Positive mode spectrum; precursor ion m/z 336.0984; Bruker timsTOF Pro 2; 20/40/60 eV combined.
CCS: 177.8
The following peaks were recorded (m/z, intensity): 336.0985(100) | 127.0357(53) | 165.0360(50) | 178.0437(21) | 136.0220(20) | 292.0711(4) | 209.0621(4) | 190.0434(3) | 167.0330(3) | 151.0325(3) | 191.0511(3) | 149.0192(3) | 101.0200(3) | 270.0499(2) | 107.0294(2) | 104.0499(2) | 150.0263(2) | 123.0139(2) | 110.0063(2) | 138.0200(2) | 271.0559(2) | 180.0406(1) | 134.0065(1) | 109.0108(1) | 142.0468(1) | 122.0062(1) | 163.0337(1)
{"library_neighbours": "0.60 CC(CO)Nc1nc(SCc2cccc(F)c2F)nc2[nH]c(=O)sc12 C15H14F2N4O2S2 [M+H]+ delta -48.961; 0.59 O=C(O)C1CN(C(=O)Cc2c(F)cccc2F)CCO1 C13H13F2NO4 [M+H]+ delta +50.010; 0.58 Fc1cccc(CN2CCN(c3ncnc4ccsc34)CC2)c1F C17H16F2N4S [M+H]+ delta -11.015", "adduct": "[M+H]+", "formula": "C16H15F2N3OS", "smiles": "OCCn1nc(-c2cccs2)cc1NCc1cc(F)ccc1F"}
